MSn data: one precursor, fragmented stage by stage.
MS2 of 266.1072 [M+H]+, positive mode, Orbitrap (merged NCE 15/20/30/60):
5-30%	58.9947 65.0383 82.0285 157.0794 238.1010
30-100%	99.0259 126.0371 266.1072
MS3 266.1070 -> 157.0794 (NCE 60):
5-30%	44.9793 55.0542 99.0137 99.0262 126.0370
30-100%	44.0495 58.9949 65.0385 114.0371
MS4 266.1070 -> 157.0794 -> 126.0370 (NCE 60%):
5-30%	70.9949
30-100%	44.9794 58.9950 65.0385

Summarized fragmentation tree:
C11H16N5OS+ -(C4H3N3O)-> C7H13N2S+ -(CH5N)-> C6H8NS+
Question: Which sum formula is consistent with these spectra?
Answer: C11H15N5OS
Question: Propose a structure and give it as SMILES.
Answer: CCc1cnc(CN(C)C(=O)c2cnnn2C)s1
